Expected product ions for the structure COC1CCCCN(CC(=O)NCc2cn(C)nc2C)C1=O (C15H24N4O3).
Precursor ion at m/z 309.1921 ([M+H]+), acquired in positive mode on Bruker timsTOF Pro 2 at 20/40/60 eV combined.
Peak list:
184.0978 [16]
156.1028 [6]
128.1080 [6]
109.0767 [100]
98.0972 [3]
Collision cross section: 168.6
